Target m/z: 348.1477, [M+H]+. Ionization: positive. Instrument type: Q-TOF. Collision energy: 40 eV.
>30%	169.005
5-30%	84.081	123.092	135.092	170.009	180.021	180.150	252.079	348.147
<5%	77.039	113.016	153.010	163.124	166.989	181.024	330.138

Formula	C18H22ClN3O2
Smiles	CCn1cc(C2CCN(Cc3c(Cl)cccc3C(=O)O)CC2)cn1
